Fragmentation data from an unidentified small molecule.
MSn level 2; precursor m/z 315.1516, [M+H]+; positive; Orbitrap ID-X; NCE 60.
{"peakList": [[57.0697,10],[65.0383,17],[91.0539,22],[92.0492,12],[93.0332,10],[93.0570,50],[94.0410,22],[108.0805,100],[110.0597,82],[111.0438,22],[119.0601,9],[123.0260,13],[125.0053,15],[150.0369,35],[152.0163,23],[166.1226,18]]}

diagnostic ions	57.0697 = butyl cation
formula	C18H22N2OS
smiles	CCCCOc1ccc(NC(=S)Nc2ccc(C)cc2)cc1
